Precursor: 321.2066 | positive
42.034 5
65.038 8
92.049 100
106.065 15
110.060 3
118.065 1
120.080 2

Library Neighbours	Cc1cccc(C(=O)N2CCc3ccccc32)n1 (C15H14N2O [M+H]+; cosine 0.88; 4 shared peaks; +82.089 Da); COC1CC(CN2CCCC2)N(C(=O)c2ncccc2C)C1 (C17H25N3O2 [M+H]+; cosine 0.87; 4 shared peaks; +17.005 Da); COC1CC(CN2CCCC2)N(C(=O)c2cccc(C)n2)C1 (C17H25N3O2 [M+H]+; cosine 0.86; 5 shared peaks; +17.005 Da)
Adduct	[M+H]+
Neutral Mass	320.2001
Formula	C20H24N4
Fragments	106.065 C7H8N+, 92.049 C6H6N+, 42.034 C2H4N+
Rdbe	11
Smiles	CC(C)(C)c1nc2ccccc2n1C1CN(Cc2cccnc2)C1
Name	2-tert-butyl-1-{1-[(pyridin-3-yl)methyl]azetidin-3-yl}-1H-1,3-benzodiazole
Instrument	Orbitrap ID-X
Collision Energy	NCE 60
